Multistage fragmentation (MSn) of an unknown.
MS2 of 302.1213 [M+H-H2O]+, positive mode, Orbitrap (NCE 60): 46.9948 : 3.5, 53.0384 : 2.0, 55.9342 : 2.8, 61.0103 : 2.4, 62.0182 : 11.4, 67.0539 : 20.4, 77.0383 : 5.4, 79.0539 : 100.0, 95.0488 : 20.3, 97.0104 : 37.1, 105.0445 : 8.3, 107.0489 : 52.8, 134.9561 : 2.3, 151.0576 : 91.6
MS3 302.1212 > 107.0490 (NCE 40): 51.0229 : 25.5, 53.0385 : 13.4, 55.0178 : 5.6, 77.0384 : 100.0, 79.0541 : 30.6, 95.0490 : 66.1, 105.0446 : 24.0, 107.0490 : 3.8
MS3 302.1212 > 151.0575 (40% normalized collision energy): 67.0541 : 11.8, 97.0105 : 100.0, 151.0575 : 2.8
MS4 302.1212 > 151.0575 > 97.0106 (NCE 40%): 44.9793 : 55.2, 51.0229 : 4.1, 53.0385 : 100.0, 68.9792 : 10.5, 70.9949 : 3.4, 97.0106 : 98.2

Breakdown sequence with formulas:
C17H20NO2S+ -(C10H13NOS)-> C7H7O+
C17H20NO2S+ -(C8H9NO2)-> C9H11S+ -(C4H6)-> C5H5S+
1. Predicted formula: C17H21NO3S
2. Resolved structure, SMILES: O=C(NCCC(O)c1ccco1)C1(c2cccs2)CCCC1
